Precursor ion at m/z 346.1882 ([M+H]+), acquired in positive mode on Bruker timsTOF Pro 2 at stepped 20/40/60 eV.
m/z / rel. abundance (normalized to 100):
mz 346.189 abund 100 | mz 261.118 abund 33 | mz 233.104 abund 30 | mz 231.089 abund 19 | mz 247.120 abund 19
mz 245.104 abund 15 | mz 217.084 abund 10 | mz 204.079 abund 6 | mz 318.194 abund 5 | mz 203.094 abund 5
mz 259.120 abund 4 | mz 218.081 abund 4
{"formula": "C17H23N5O3", "groups": "lactam, methoxy, aniline nitrogen, benzene ring, piperazine, pyrimidine", "smiles": "COc1cc2nc(N3CCN(C(C)C)C(=O)C3)nc(N)c2cc1OC"}
